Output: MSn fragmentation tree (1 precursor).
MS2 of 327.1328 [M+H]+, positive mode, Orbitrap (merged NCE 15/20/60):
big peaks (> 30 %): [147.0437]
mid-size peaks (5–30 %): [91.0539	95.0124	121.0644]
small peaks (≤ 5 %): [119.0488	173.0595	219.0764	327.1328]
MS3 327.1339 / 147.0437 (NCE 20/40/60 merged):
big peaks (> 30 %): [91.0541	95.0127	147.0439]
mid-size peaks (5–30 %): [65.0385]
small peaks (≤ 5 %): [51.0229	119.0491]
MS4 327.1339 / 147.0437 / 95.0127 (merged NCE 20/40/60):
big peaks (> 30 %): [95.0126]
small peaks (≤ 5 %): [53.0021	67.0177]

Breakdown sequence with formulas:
C18H19N2O4+, minus C9H12N2O2 gives C9H7O2+, minus C4H4 gives C5H3O2+
- Give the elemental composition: C18H18N2O4
- Tentative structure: COc1ccc(CNC(=O)NCc2ccc(-c3ccco3)o2)cc1
